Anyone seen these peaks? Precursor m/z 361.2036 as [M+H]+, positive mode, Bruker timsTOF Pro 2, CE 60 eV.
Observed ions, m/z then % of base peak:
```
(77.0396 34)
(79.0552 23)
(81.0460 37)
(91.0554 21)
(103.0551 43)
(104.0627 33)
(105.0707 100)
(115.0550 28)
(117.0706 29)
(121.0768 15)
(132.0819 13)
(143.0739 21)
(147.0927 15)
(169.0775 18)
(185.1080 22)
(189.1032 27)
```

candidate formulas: C19H25FN4O2 (+0.5 ppm), C22H24N4O (+3.6 ppm), C15H31ClF2N2O3 (-7.8 ppm), C9H29ClN10OS (+7.8 ppm); 47 CHNOPSFCl formulas within 10 ppm
formula: C22H24N4O
fragments: 189.1032 C11H13N2O+, 117.0706 C9H9+, 115.0550 C9H7+, 105.0707 C8H9+, 104.0627 C8H8+, 103.0551 C8H7+, 81.0460 C4H5N2+, 77.0396 C6H5+
diagnostic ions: 91.0554 = benzyl/tropylium, 77.0396 = phenyl
rdbe: 13
smiles: c1(CCn2nccc2CNc2ccc3c(c2)CCCC(=O)N3)ccccc1
